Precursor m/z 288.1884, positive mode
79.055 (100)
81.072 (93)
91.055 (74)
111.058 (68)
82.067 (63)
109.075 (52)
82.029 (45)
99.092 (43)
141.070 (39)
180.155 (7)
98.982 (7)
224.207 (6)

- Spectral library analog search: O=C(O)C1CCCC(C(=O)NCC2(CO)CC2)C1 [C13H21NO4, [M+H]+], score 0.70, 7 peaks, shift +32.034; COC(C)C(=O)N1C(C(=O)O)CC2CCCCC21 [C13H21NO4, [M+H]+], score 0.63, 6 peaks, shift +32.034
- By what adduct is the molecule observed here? [M+H]+
- Top-ranked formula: C14H23F2N3O
- Substructures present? secondary amine, urea, pyrrolidine
- Compound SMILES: N(C(=O)N1C2CCNCC1CC2)C1CCC(F)(F)CC1
- Which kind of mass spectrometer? Bruker timsTOF Pro 2
- Energy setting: 60 eV
- Collision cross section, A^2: 249.4
